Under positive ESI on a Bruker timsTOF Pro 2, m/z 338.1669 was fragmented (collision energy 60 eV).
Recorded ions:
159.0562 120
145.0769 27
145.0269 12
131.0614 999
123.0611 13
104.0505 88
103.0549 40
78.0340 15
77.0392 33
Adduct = [M+H]+
Formula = C20H20FN3O
Groups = amide, benzene ring, pyridine, aryl fluoride
Smiles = O=C(Cc1c[nH]c2ncccc12)N(CCc1cccc(F)c1)C1CC1
